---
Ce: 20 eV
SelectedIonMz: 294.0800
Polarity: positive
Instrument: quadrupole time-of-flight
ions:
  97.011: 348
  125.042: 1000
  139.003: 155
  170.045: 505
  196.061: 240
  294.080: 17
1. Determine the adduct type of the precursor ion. [M+H]+
2. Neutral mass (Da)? 293.0722
3. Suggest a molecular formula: C14H15NO4S
4. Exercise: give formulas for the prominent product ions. 196.061 C9H10NO4+, 170.045 C7H8NO4+, 139.003 C6H3O4+, 125.042 C7H9S+, 97.011 C5H5S+
5. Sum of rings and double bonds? 8
6. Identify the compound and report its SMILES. CC(Cc1ccsc1)N(C)C(=O)c1cc(C(=O)O)co1
